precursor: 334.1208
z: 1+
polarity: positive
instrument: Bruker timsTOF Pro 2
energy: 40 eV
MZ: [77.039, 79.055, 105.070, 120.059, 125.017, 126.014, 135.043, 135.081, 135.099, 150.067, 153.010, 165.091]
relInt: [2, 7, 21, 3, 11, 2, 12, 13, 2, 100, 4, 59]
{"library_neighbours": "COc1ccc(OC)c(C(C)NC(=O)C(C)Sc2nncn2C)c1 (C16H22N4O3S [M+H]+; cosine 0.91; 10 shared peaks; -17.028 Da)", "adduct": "[M+H]+", "candidate_formulas": "C11H20ClN7OS (-1.0 ppm), C10H24ClN3O5S (+3.0 ppm), C16H19N3O3S (-3.6 ppm), C13H21Cl2N5O (+3.6 ppm), C14H13F2N7O (-4.3 ppm); 69 CHNOPSFCl formulas within 10 ppm", "formula": "C16H19N3O3S", "precursor_ion": "C16H20N3O3S+", "smiles": "COc1ccc(OC)c(C(C)NC(=O)CSc2ncccn2)c1", "name": "N-[1-(2,5-dimethoxyphenyl)ethyl]-2-(pyrimidin-2-ylsulfanyl)acetamide"}
